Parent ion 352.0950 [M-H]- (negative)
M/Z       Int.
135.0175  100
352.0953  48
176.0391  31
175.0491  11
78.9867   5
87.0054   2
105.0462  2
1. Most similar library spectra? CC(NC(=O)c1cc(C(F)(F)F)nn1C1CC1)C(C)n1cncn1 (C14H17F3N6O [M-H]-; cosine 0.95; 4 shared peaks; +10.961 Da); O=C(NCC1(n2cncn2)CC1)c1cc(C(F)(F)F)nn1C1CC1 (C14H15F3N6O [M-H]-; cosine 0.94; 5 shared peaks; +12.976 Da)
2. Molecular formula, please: C13H18F3N3O3S
3. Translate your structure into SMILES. CC(CCS(C)(=O)=O)NC(=O)c1cc(C(F)(F)F)nn1C1CC1
4. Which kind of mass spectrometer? Bruker timsTOF Pro 2
5. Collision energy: 20/40/60 eV combined
6. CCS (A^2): 178.2
